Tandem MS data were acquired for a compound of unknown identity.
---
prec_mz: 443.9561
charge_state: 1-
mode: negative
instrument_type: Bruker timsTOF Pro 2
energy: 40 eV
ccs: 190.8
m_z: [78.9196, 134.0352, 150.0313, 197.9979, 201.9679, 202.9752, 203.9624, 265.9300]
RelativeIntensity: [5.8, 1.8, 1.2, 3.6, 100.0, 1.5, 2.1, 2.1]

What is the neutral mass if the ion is [M-H]-? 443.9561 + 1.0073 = 444.9634 Da.
The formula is C16H13BrFNO6S (+0.6 ppm, RDBE 10).
Subformula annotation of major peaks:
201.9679 C7H6BrFN-, loss of C9H6O6S
78.9196 Br-, loss of C16H12FNO6S; bromide
Portions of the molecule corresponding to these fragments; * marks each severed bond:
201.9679 *N(C)c1ccc(Br)cc1F
What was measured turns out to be CN(c1ccc(Br)cc1F)S(=O)(=O)c1cc2c(c(C(=O)O)c1)OCCO2, i.e. C16H13BrFNO6S.
